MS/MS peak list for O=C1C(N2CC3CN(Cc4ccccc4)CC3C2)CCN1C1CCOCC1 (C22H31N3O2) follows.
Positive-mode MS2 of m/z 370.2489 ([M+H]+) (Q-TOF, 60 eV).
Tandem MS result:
strong (>30%): 91.055 [C7H7+]
medium (5-30%): 114.092 [C6H12NO+] 111.093 [C6H11N2+] 72.082 [C4H10N+] 70.066 [C4H8N+]
weak (<5%): 134.097 [C9H12N+] 82.066 [C5H8N+]
